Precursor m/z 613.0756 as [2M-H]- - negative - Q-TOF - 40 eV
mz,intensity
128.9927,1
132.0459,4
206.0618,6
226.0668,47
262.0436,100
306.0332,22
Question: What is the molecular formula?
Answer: C15H11ClFNO3
Question: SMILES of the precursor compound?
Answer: O=C(O)Cc1cccc(NC(=O)c2ccc(F)cc2Cl)c1
